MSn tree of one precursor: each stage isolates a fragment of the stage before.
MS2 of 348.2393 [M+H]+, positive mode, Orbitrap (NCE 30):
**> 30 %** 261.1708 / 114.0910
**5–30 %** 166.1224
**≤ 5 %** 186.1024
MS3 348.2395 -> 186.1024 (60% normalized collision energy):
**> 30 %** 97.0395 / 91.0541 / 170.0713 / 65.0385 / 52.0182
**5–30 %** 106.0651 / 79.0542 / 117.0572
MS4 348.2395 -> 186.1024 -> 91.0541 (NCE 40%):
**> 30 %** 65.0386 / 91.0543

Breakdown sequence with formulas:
C18H30N5O2+ -(C7H18N2O2)-> C11H12N3+ -(C4H5N3)-> C7H7+
MolecularFormula: C18H29N5O2
Top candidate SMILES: N(c1cnccn1)C1CCC(C(=O)N(C)CCN2CCOCC2)CC1
